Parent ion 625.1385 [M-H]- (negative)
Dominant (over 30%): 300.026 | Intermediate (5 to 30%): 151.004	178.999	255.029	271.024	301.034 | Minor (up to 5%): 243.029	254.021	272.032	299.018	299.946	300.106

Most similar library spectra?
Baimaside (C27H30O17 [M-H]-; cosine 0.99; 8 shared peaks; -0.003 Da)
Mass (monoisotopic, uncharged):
626.1483
Q: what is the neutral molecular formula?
C27H30O17
Peak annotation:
301.034 C15H9O7-; 300.026 C15H8O7-; 271.024 C14H7O6-
Lost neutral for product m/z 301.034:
C12H20O10
Into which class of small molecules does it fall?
Phenylpropanoids and polyketides > Flavonoids > Flavonoid glycosides
Anyone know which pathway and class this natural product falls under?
Shikimates and Phenylpropanoids / Flavonoids
Which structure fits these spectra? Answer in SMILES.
c1(-c2oc3cc(O)cc(O)c3c(=O)c2OC2OC(CO)C(OC3OC(CO)C(O)C(O)C3O)C(O)C2O)ccc(O)c(O)c1
Which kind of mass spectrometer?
Orbitrap ID-X
Collision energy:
NCE 45%
